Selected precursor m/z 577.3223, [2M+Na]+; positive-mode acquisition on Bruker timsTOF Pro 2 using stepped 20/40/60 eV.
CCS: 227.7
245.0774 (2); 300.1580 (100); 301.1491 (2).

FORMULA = C16H23NO3
